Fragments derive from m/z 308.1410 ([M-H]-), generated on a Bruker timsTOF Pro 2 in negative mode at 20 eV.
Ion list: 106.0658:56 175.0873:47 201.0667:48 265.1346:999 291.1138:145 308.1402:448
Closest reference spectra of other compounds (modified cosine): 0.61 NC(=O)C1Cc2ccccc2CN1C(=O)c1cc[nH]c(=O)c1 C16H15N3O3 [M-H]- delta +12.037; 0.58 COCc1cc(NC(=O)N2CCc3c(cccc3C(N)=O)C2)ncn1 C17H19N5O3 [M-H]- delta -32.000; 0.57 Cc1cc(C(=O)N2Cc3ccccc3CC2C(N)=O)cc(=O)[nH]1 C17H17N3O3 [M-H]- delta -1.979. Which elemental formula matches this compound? C18H19N3O2. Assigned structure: [nH]1ccc(C(=O)N2CCc3ccccc3C2C(N)=O)c1C1CC1.
